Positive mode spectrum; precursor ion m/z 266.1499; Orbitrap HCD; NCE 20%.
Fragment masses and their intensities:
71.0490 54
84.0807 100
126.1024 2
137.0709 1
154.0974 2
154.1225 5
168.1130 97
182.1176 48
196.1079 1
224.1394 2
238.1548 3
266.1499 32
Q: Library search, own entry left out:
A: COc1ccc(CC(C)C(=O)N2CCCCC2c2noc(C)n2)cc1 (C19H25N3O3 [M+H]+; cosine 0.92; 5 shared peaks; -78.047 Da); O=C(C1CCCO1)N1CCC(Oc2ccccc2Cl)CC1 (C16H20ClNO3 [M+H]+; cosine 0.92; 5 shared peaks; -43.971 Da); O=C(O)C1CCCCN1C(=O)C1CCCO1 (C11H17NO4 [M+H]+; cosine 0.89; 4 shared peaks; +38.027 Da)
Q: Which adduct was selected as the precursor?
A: [M+H]+
Q: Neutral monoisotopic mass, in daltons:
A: 265.1426
Q: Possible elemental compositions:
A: C13H19N3O3 (-0.1 ppm), C11H21F2N3S (+0.7 ppm), C8H20ClN7O (+3.2 ppm), C7H20N7O2P (+3.8 ppm); 5 CHNOPSFCl formulas within 5 ppm
Q: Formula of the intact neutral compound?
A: C13H19N3O3
Q: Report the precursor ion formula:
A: C13H20N3O3+
Q: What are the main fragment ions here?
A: 168.1130 C8H14N3O+, 84.0807 C5H10N+, 71.0490 C4H7O+
Q: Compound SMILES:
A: n1oc(C)nc1C1CCCCN1C(=O)C1CCCO1
